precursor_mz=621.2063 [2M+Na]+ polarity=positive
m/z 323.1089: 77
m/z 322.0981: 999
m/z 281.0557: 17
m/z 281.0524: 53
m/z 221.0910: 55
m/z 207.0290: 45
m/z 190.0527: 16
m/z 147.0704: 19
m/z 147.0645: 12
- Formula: C13H15F2N3O3
- SMILES: COCC1(C(N)=O)CCCN1C(=O)c1ncc(F)cc1F
- MS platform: Bruker timsTOF Pro 2
- Collision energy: 60 eV
- Collision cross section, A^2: 233.2
